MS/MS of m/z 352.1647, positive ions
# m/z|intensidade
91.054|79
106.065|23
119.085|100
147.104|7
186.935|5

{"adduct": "[M+H]+", "formula": "C20H21N3O3", "diagnostic_ions": "91.054 = benzyl/tropylium", "smiles": "CC(C)(C(=O)Nc1ccc(CC2NC(=O)NC2=O)cc1)c1ccccc1", "instrument": "Orbitrap ID-X", "collision_energy": "NCE 60"}
